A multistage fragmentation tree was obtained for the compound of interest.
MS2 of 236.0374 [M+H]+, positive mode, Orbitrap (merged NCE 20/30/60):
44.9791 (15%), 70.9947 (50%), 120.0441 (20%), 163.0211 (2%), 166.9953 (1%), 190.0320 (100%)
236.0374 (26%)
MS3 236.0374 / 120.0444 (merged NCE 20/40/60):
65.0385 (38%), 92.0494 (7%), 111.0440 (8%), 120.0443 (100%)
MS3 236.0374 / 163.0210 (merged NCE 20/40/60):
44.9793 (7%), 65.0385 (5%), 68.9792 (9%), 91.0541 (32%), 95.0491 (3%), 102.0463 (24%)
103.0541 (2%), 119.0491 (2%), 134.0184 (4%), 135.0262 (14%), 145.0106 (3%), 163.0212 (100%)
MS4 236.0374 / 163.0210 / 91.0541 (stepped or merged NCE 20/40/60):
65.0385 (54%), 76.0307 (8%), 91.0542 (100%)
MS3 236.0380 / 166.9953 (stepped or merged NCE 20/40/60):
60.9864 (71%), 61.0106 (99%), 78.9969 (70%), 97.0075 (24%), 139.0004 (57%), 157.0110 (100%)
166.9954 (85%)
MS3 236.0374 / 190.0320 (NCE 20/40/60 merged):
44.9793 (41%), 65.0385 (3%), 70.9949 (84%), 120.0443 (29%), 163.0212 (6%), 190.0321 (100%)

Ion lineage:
C11H10NO3S+, minus CH2O2 gives C10H8NOS+
FORMULA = C11H9NO3S
SMILES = O=C(O)Cc1csc(-c2ccc(O)cc2)n1
